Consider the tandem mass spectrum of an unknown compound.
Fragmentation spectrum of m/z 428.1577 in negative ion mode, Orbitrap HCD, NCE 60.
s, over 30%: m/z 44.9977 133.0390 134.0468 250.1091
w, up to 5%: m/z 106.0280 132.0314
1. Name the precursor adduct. [M+HCOO]-
2. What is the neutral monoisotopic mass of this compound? 383.1594
3. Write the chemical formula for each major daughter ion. 134.0468 C5H4N5-; 133.0390 C5H3N5-
4. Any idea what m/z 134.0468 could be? C5H4N5-
5. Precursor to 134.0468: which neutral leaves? C15H18O6
6. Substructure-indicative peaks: 134.0468 = deprotonated adenine
7. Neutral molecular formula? C19H21N5O4
8. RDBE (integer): 12
9. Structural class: Nucleosides, nucleotides, and analogues > Purine nucleosides
10. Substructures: alcohol, aniline nitrogen, benzene ring, imidazole, pyrimidine
11. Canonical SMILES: OCC1OC(n2cnc3c(NC4CCc5ccccc54)ncnc32)C(O)C1O
